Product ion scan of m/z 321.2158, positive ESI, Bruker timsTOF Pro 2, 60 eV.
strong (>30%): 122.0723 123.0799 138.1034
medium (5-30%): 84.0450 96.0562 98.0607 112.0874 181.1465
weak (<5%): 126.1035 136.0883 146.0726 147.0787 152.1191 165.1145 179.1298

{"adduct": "[M+H]+", "formula": "C14H24N8O", "groups": "tertiary amine; morpholine", "name": "2-[3-(propan-2-yl)-1H-1,2,4-triazol-5-yl]-4-[(1-propyl-1H-1,2,3,4-tetrazol-5-yl)methyl]morpholine", "smiles": "CCCn1nnnc1CN1CCOC(c2nc(C(C)C)n[nH]2)C1"}
